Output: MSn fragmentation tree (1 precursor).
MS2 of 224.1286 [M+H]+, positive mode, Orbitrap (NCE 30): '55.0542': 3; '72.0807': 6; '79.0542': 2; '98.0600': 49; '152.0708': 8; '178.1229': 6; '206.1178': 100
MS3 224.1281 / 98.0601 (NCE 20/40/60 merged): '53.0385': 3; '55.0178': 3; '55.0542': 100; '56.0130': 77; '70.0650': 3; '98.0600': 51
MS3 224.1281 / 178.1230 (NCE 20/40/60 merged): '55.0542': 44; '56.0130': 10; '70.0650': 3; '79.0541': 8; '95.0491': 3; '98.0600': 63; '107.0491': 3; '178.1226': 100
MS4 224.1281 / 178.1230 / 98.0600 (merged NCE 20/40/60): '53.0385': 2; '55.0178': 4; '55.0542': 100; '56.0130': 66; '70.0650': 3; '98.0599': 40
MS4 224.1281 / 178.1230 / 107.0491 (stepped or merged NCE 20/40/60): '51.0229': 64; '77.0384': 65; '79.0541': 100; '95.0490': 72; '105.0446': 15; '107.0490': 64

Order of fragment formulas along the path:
C12H18NO3+, minus C7H10O2 gives C5H8NO+
C12H18NO3+, minus CH2O2 gives C11H16NO+, minus C6H8 gives C5H8NO+
C12H18NO3+, minus CH2O2 gives C11H16NO+, minus C4H9N gives C7H7O+
Q: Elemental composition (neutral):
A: C12H17NO3
Q: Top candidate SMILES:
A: O=C(O)C1CC=CCC1C(=O)N1CCCC1
